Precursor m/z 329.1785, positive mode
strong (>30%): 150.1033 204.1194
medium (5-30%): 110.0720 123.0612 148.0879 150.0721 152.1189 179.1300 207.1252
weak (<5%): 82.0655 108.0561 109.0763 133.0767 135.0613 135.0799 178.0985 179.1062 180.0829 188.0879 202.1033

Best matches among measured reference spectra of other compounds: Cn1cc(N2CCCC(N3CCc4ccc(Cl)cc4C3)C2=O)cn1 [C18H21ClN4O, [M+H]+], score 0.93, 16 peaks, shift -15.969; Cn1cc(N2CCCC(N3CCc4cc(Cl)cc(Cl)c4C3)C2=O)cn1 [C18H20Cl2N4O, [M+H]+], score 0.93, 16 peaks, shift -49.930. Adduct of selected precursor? [M+H]+. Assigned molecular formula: C18H21FN4O. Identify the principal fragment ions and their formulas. 207.1252 C10H15N4O+; 204.1194 C13H15FN+; 188.0879 C12H11FN+; 150.0721 C9H9FN+; 135.0613 C9H8F+; 123.0612 C8H8F+; 108.0561 C5H6N3+; 82.0655 C5H8N+. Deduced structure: Cn1cc(N2CCCC(N3CCc4cc(F)ccc4C3)C2=O)cn1. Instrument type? Bruker timsTOF Pro 2. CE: 40 eV. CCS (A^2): 180.8.
